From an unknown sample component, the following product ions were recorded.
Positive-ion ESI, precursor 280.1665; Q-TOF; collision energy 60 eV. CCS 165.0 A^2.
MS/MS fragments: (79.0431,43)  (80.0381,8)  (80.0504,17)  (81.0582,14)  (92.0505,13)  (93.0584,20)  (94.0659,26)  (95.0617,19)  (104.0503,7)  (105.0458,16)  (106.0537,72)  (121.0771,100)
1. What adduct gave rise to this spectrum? [M+H]+
2. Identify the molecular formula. C14H21N3O3
3. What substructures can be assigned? amide, alcohol, methoxy, aniline nitrogen, pyridine, pyrrolidine
4. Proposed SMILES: COC1CC(CO)N(C(=O)c2cc(N(C)C)ccn2)C1
5. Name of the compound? [(2S,4R)-1-[4-(dimethylamino)pyridine-2-carbonyl]-4-methoxypyrrolidin-2-yl]methanol
